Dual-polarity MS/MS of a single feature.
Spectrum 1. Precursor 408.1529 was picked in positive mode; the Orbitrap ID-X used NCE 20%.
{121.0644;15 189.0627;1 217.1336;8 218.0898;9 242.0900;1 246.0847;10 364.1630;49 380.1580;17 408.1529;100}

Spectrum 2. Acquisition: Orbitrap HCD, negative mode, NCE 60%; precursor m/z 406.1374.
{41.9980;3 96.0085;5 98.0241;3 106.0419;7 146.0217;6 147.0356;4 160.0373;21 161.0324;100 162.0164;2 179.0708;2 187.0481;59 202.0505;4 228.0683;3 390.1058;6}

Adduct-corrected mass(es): 407.1456 from 408.1529 as [M+H]+, 407.1447 from 406.1374 as [M-H]-.
formula: C20H20F3N3O3
fragments: from the [M-H]- precursor, 390.1058 C19H15F3N3O3-; 187.0481 C8H6F3N2-; 161.0324 C6H4F3N2-; 160.0373 C7H5F3N-; 146.0217 C6H3F3N-
smiles: COc1ccc(CCC(=O)N2CCN(c3ccnc(C(F)(F)F)c3)C(=O)C2)cc1
